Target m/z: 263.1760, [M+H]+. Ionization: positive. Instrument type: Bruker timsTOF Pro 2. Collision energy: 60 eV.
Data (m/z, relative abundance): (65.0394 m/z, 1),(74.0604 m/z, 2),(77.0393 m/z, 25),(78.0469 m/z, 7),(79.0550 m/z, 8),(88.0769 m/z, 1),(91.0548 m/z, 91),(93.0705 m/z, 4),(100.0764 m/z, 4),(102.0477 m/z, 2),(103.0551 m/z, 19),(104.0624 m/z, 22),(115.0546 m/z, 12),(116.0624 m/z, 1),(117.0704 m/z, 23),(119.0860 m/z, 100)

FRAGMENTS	119.0860 C9H11+, 117.0704 C9H9+, 104.0624 C8H8+, 91.0548 C7H7+, 77.0393 C6H5+
DIAGNOSTIC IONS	100.0764 = methylene-morpholinium, 91.0548 = benzyl/tropylium, 77.0393 = phenyl
FORMULA	C15H22N2O2
GROUPS	amide, primary amine, benzene ring, morpholine
SMILES	O1CCN(C(=O)Cc2cc(C)ccc2C)CC1CN
